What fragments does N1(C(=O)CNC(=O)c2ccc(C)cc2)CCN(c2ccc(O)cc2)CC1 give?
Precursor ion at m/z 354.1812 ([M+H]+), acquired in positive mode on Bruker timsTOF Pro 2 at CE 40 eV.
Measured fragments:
Major (> 30 %): 119.049 [C8H7O+]; 179.118 [C10H15N2O+]
Moderate (5–30 %): 136.076 [C8H10NO+]; 91.054 [C7H7+]; 162.092 [C10H12NO+]; 134.061 [C8H8NO+]
Minor (≤ 5 %): 177.102 [C10H13N2O+]; 148.076 [C9H10NO+]
Collision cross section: 185.4
